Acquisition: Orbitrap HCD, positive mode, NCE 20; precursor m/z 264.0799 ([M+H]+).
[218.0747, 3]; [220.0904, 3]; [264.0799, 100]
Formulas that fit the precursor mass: C11H15ClFNO3 (+0.7 ppm), C12H13N3O2S (-0.9 ppm), C7H16F2NO5P (-3.0 ppm), C20H9N (-3.3 ppm); 16 CHNOPSFCl formulas within 5 ppm. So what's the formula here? C12H13N3O2S. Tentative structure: s1c(C)cc2c(N3CCCC3C(=O)O)ncnc12.
